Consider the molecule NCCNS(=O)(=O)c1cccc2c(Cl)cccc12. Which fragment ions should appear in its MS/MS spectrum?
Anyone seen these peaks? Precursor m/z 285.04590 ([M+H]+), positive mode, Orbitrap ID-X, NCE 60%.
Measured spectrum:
44.04948 0.43 "C2H6N+" / 126.04642 0.20 "C10H6+" / 143.04925 0.10 / 144.05704 0.08 / 149.01533 0.10 / 161.01550 0.26 "C10H6Cl+" / 174.01376 0.15 / 177.01060 0.09 / 179.02609 0.99 / 189.02168 1.00
